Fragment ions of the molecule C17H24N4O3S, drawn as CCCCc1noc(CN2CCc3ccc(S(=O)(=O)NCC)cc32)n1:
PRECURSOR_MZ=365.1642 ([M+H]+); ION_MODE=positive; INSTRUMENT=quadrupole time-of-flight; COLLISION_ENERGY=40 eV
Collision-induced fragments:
(130.0655, 62) <C9H8N+>|(131.0725, 116)|(132.0798, 50) <C9H10N+>|(148.0771, 56)|(239.0855, 999) <C11H15N2O2S+>|(241.0799, 50)
Ion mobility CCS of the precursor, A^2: 182.2
